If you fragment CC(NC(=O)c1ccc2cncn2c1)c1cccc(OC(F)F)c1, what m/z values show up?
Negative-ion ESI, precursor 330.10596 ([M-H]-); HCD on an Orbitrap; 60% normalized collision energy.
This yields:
strong (>30%): 117.04526
medium (5-30%): 41.01402 41.99805 90.03439 119.04971
weak (<5%): 134.06090 162.05499 278.07300 298.07977
